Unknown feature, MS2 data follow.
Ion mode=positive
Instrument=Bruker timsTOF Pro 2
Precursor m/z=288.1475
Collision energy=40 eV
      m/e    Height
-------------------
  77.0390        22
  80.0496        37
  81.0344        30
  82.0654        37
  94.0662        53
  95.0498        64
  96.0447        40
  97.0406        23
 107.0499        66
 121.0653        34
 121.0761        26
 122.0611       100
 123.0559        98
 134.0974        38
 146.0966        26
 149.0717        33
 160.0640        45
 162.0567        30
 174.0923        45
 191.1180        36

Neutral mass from [M+H]+: 288.1475 - 1.0073 = 287.1402 Da.
The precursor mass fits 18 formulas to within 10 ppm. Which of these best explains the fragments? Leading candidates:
C12H22N3O3P +1.2 ppm, 92%
C11H18FN5O3 +3.0 ppm, 95%
C11H21N5O2S -4.8 ppm, 86%
C14H17N5O2 +7.0 ppm, 100%
C9H18ClN9 +9.9 ppm, 91%
Since C14H17N5O2 explains more fragment intensity than any rival, it was chosen (+7.0 ppm, RDBE 9).
My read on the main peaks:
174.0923 C11H12NO+, loss of C3H6N4O
123.0559 C6H7N2O+, loss of C8H11N3O
122.0611 C7H8NO+, loss of C7H10N4O
107.0499 C7H7O+, loss of C7H11N5O
96.0447 C5H6NO+, loss of C9H12N4O
94.0662 C6H8N+, loss of C8H10N4O2
80.0496 C5H6N+, loss of C9H12N4O2
Our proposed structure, c1(Cn2ccnn2)ccc(C(=O)N2CC3CCC3(N)C2)o1, matches the formula C14H17N5O2.
